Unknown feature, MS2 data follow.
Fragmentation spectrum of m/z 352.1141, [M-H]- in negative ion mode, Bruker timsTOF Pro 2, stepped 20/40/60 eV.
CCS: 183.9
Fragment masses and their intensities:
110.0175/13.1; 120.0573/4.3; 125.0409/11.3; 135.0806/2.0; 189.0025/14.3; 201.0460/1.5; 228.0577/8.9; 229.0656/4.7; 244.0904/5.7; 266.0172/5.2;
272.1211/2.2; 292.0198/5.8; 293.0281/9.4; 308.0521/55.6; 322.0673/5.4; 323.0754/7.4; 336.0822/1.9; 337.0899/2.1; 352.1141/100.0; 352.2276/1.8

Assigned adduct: [M-H]-. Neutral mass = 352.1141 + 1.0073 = 353.1214 Da.
Formula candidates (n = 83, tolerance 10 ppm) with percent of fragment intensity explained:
C16H17F6NO -0.2 ppm, 89%
C14H14F3N7O +0.5 ppm, 82%
C16H20FN3O3S +1.2 ppm, 99%
Formula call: C16H20FN3O3S | +1.2 ppm | RDBE 8
Annotated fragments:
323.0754 C14H14FN3O3S-, loss of C2H5
308.0521 C13H11FN3O3S-, loss of C3H8
293.0281 C12H8FN3O3S-, loss of C4H11
189.0025 C7H6FO3S-, loss of C9H13N3
125.0409 C7H6FO-, loss of C9H13N3O2S
Record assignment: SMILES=CCN(CC)c1ccc(NS(=O)(=O)c2ccc(F)c(OC)c2)cn1; formula=C16H20FN3O3S
